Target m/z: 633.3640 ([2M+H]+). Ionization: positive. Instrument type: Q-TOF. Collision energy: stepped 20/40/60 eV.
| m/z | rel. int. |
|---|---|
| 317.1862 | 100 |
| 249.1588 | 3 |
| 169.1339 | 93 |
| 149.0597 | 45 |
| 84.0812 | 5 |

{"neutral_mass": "316.1787", "precursor_ion": "C36H49N4O6+", "fragments": "317.1862 C18H25N2O3+, 169.1339 C9H17N2O+, 149.0597 C9H9O2+", "diagnostic_ions": "84.0812 = tetrahydropyridinium (piperidine type)", "formula": "C18H24N2O3", "rdbe": "8", "groups": "amide; phenol; benzene ring; piperidine", "smiles": "CCc1ccc(O)c(C(=O)N2CCC(NC(=O)C3CC3)CC2)c1", "name": "N-[1-(5-ethyl-2-hydroxybenzoyl)piperidin-4-yl]cyclopropanecarboxamide"}
